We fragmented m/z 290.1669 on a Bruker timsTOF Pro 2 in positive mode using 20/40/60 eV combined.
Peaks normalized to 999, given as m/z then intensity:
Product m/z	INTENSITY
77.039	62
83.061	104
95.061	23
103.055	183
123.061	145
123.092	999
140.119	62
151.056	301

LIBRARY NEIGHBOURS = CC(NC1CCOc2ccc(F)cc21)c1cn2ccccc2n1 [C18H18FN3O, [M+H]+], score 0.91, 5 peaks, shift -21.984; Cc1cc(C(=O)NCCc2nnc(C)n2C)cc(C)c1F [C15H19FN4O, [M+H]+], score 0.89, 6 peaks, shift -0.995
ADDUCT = [M+H]+
FORMULA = C16H20FN3O
PRECURSOR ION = C16H21FN3O+
FRAGMENTS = 151.056 C9H8FO+; 140.119 C7H14N3+; 123.061 C8H8F+; 103.055 C8H7+; 83.061 C4H7N2+
SMILES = CCC(NC1CCOc2ccc(F)cc21)c1nccn1C
